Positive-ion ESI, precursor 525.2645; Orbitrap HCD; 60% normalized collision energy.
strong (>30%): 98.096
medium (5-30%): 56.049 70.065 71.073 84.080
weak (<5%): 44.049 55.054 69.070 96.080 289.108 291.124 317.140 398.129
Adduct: [M+H]+
Formula: C27H36N6O3S
Smiles: Cc1cnc(Nc2ccc(OCCN3CCCC3)cc2)nc1Nc1cccc(S(=O)(=O)NC(C)(C)C)c1
Name: Fedratinib
